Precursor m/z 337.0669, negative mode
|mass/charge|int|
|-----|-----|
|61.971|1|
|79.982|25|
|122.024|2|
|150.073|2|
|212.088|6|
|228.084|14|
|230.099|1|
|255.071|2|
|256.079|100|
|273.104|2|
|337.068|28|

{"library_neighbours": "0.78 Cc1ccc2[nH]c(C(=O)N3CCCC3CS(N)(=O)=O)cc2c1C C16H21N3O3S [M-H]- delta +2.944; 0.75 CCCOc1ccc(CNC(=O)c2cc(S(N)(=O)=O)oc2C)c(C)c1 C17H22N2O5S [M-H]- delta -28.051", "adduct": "[M-H]-", "formula": "C15H15FN2O4S", "smiles": "Cc1oc(S(N)(=O)=O)cc1C(=O)Nc1ccc(C2CC2)c(F)c1", "instrument": "Bruker timsTOF Pro 2", "collision_energy": "20 eV", "ccs": "183.9"}
